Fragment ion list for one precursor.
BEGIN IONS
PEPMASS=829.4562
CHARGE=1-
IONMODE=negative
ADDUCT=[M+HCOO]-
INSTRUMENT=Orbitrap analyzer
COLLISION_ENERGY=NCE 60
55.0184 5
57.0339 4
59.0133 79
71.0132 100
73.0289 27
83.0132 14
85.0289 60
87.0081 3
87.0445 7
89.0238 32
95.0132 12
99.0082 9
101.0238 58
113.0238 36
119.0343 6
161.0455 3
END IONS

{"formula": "C41H68O14", "class": "Lipids and lipid-like molecules / Steroids and steroid derivatives", "groups": "alcohol; glycoside; steroid-type tetracycle", "smiles": "C1(O)C(OC(C)(C)C2CCC(C)(C3C(O)CC4(C)C5CC(O)C6C(C)(C)C(OC7OCC(O)C(O)C7O)CCC67CC57CCC34C)O2)OC(CO)C(O)C1O", "name": "Isoastragaloside IV"}
